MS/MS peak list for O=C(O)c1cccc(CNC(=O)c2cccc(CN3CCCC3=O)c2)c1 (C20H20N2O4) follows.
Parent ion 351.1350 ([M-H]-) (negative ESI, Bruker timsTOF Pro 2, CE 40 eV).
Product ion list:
medium, 5-30%: 104.051 [C7H6N-]; 307.147 [C19H19N2O2-]
strong, >30%: 84.046 [C4H6NO-]; 174.093 [C11H12NO-]
CCS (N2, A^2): 186.4
